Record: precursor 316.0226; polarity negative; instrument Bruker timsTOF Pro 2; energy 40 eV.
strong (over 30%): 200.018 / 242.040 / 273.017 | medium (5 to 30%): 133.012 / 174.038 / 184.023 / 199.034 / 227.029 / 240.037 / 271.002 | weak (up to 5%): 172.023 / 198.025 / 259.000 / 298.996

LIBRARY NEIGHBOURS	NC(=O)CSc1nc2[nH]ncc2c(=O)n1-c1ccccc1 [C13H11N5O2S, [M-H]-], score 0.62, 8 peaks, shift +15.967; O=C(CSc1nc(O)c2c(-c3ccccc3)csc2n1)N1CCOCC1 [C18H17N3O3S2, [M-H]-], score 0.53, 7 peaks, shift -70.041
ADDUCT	[M-H]-
NEUTRAL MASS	317.0293
FORMULA	C14H11N3O2S2
SMILES	NC(=O)CSc1nc(O)c2c(-c3ccccc3)csc2n1
